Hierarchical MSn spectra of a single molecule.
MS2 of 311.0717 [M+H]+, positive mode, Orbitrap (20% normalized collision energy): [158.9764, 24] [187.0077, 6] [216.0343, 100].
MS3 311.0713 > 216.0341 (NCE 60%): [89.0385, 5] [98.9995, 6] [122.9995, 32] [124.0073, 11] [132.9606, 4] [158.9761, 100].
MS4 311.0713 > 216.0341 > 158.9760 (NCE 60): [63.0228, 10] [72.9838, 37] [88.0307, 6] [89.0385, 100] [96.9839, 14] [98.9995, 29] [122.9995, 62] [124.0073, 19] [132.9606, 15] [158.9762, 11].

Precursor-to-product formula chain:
C15H17Cl2N2O+ -(C5H5NO)-> C10H12Cl2N+ -(C3H7N)-> C7H5Cl2+
Q: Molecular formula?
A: C15H16Cl2N2O
Q: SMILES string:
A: CC(CNCc1ccc(Cl)c(Cl)c1)Oc1ccccn1
